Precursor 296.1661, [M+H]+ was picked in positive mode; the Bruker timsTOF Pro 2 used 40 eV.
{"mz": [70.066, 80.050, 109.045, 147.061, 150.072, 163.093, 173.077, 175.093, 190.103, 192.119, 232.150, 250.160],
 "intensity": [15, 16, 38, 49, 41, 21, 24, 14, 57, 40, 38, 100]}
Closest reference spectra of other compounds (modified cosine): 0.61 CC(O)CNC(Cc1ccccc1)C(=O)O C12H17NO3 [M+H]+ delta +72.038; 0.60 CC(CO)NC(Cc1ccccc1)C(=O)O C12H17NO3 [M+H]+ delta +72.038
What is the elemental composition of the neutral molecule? C16H22FNO3
Assign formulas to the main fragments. 250.160 C15H21FNO+; 190.103 C12H13FN+; 147.061 C10H8F+
Single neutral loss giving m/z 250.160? CH2O2
Does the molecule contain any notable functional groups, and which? amide; alcohol; benzene ring; piperidine; aryl fluoride
What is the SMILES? CC(C)(O)C(=O)N1CCC(O)(Cc2cccc(F)c2)CC1
